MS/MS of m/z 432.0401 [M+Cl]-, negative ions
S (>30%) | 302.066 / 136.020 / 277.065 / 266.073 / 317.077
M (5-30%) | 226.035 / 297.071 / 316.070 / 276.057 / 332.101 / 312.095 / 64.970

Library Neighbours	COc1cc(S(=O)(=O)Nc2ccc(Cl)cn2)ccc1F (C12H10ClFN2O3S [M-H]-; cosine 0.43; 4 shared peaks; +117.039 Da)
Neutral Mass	397.0708
Candidate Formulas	C17H14F3N3O3S (-0.2 ppm), C12H21Cl2F3N3O2P (+1.6 ppm), C13H17ClF5NO5 (-2.1 ppm), C14H21ClNO8P (+3.4 ppm), C15H14ClF2N7S (+4.8 ppm); 101 CHNOPSFCl formulas within 5 ppm
Formula	C17H14F3N3O3S
Precursor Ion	C17H14ClF3N3O3S-
Class	Pyrazoles
Smiles	COc1ccc(-c2cc(C(F)F)nn2-c2ccc(S(N)(=O)=O)cc2)cc1F
Name	Deracoxib
Instrument	Orbitrap ID-X
Collision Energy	60% (normalized)
